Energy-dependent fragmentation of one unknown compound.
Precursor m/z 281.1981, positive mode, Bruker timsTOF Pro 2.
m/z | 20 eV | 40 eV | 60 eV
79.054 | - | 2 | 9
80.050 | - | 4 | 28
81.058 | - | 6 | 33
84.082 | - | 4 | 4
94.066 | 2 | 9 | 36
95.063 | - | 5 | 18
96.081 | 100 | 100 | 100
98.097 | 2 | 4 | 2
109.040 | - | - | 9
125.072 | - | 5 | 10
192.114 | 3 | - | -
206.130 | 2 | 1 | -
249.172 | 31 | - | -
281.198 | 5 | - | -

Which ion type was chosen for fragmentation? [M+H]+. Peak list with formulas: 249.172 C13H21N4O+, 125.072 C6H9N2O+, 96.081 C6H10N+, 94.066 C6H8N+, 81.058 C5H7N+, 80.050 C5H6N+. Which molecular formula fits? C14H24N4O2. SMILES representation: COC(C(=O)N(C)C1CCN(C)CC1)c1cnn(C)c1.
